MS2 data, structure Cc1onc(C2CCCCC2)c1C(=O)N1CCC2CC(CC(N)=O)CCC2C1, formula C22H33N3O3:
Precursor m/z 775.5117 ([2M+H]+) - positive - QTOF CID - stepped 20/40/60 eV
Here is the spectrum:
s [> 30 %]: 388.2605
m [5–30 %]: 192.1027
w [≤ 5 %]: 150.0926 386.2427
CCS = 278.3
